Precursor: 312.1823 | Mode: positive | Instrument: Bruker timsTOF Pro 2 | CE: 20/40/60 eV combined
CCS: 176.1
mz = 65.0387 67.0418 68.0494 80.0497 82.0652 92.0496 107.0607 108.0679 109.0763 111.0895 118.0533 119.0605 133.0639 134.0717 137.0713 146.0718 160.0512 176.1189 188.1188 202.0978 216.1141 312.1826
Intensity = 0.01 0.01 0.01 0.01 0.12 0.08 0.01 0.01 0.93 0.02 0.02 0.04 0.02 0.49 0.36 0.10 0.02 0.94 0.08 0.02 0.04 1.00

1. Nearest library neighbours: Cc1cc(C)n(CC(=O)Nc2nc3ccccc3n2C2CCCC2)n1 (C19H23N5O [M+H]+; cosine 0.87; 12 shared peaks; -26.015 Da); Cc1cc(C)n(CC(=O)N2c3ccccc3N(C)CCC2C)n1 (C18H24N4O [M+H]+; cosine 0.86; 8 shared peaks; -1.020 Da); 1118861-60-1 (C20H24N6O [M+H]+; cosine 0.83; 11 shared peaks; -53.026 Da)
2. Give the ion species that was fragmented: [M+H]+
3. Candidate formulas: C9H23ClFN9 (+0.4 ppm), C17H21N5O (+1.3 ppm), C13H26FNO6 (+2.0 ppm), C14H22FN5O2 (-2.3 ppm), C14H31ClNO2P (-9.9 ppm); 21 CHNOPSFCl formulas within 10 ppm
4. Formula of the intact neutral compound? C17H21N5O
5. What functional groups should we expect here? amide, benzene ring, imidazole, pyrazole
6. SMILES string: CCCn1c(NC(=O)Cn2nc(C)cc2C)nc2ccccc21
